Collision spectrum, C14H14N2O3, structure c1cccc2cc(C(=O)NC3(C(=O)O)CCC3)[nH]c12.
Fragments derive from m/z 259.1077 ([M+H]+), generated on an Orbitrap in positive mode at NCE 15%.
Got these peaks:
70.065 / 69
144.044 / 100
170.096 / 2
171.032 / 3
213.102 / 32
241.097 / 5
259.108 / 9
